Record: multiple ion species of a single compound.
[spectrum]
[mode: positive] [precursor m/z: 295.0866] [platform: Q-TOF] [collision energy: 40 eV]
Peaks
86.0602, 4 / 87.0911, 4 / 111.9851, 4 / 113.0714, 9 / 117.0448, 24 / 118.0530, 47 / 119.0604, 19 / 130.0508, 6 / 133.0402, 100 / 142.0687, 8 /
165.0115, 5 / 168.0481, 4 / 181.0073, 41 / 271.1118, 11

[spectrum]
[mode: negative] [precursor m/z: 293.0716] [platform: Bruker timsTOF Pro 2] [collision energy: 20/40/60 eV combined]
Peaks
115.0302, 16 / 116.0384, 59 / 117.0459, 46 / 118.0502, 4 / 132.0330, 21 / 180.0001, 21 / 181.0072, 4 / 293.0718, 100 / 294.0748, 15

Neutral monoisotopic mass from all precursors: 294.0793 from 295.0866 as [M+H]+, 294.0789 from 293.0716 as [M-H]-.
{"formula": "C12H14N4O3S", "fragments": "from the [M+H]+ precursor, 181.0073 C7H5N2O2S+; 119.0604 C7H7N2+; 118.0530 C7H6N2+; 117.0448 C7H5N2+; 113.0714 C5H9N2O+", "smiles": "CC1CN(S(=O)(=O)c2c[nH]c3ncccc23)CC(=O)N1"}
